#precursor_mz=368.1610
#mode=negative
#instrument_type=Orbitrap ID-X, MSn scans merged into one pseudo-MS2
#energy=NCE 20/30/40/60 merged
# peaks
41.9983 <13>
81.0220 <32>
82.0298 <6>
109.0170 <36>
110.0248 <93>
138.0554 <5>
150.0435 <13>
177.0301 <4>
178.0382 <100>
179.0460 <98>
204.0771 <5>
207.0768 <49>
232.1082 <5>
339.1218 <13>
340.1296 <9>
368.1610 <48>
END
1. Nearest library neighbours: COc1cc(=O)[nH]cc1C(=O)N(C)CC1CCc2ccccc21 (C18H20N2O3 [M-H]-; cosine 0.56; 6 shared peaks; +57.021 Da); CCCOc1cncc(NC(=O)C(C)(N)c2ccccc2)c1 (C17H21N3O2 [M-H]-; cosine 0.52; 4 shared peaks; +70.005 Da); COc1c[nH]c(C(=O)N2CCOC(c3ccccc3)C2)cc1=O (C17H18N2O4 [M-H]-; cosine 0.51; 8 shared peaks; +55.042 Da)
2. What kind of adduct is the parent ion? [M-H]-
3. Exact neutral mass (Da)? 369.1689
4. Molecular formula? C20H23N3O4
5. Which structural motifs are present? amide, lactam, benzene ring, pyridine
6. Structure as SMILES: c1(=O)cc2n(cc1OCC)CCN(CCNC(=O)c1ccccc1C)C2=O
